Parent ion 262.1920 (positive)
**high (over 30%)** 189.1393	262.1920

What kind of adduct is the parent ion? [M+H]+
Which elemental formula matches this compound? C15H23N3O
Any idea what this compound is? N,N-dimethyl-2-{4-[(pyridin-3-yl)methyl]piperidin-1-yl}acetamide
Write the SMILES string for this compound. CN(C)C(=O)CN1CCC(Cc2cccnc2)CC1
Instrument: Bruker timsTOF Pro 2
Which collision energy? 20 eV
CCS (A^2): 168.3
